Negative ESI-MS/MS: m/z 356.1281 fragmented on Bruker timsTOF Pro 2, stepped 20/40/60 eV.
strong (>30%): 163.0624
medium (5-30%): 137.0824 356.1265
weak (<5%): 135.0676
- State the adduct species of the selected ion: [M-H]-
- Formulas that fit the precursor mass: C18H20ClN5O (-0.7 ppm), C10H22Cl2FN9 (-1.5 ppm), C21H18F3NO (+3.7 ppm); 70 CHNOPSFCl formulas within 10 ppm
- Elemental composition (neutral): C18H20ClN5O
- Does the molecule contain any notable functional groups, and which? urea, benzene ring, aryl chloride
- Annotation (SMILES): c1ccc(Cl)cc1C1=CCN(C(=O)NCc2nc(C3CC3)n[nH]2)CC1
